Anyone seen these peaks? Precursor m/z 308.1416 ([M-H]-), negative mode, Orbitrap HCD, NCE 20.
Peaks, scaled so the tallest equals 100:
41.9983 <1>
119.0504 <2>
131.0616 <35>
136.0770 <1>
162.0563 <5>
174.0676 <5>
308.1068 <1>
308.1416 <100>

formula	C18H19N3O2
rdbe	11
smiles	COc1cccc(CCNC(=O)Nc2c[nH]c3ccccc23)c1
